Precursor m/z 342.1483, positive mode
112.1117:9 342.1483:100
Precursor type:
[M+H]+
Elemental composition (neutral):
C15H23N3O4S
Report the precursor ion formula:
C15H24N3O4S+
What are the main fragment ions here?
112.1117 C7H14N+
rdbe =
6
Q: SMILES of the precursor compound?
O=S(N)(=O)c1ccc(OC)c(C(=O)NCC2CCCN2CC)c1
Best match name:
Levosulpiride
Instrument:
Orbitrap ID-X
Which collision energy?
NCE 20%
